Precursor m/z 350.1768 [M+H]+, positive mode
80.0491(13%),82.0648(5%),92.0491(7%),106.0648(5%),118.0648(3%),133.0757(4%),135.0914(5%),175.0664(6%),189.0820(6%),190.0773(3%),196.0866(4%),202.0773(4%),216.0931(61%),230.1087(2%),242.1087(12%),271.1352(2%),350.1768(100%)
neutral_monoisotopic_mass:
349.1703
Molecular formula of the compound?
C20H20FN5
Can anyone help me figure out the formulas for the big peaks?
242.1087 C14H13FN3+, 216.0931 C12H11FN3+, 80.0491 C5H6N+
Inferred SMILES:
Fc1c(-c2ccccc2)ncnc1N1CCN(Cc2ccncc2)CC1
Which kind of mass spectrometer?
Orbitrap ID-X
Which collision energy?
stepped or merged NCE 20/45/60
